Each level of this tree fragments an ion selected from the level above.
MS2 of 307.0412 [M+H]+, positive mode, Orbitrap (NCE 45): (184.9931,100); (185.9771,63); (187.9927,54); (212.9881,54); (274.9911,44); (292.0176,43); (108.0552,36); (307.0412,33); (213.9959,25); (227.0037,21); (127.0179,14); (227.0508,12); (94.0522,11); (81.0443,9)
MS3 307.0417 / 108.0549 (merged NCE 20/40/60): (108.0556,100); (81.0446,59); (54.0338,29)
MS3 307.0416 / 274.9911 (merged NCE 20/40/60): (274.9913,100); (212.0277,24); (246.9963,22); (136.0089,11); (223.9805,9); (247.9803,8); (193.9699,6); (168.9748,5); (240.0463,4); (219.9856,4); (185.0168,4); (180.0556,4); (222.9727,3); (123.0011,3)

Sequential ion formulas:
C13H12ClN4OS+, minus C8H6ClNOS gives C5H6N3+
C13H12ClN4OS+, minus CH6N gives C12H6ClN3OS+
FORMULA: C13H11ClN4OS
SMILES: COc1ccc(Cl)c2sc(NCc3ncccn3)nc12
